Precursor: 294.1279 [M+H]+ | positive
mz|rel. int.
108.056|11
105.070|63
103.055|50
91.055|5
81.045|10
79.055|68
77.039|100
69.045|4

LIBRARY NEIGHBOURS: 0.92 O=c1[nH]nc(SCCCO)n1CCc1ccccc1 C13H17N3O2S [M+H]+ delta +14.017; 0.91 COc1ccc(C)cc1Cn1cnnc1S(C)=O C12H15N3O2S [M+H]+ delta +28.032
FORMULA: C14H19N3O2S
DIAGNOSTIC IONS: 77.039 = phenyl
RDBE: 7
GROUPS: sulfonamide; benzene ring; pyrazole
SMILES: Cc1ccc(C)c(S(=O)(=O)NC(C)Cn2cccn2)c1
INSTRUMENT: Bruker timsTOF Pro 2
COLLISION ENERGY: 60 eV
CCS: 164.3
